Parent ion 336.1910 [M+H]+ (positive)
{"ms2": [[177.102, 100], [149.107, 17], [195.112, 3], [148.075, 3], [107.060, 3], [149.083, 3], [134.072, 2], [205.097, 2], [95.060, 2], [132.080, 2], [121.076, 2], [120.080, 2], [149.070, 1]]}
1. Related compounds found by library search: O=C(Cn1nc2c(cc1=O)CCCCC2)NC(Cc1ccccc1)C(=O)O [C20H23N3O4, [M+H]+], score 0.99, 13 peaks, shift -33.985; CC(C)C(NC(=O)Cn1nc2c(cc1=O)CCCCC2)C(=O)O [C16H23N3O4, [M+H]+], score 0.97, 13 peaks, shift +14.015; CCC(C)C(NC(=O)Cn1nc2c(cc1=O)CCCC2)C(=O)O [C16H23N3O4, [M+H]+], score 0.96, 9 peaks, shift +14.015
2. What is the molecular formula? C17H25N3O4
3. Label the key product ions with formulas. 177.102 C10H13N2O+, 149.107 C9H13N2+, 148.075 C9H10NO+
4. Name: 4-Methyl-2-(2-(3-oxo-2H,3H,5H,6H,7H,8H,9H-cyclohepta(C)pyridazin-2-YL)acetamido)pentanoic acid
5. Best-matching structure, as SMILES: CC(C)CC(NC(=O)Cn1nc2c(cc1=O)CCCCC2)C(=O)O
6. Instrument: Orbitrap ID-X
7. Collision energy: NCE 60%
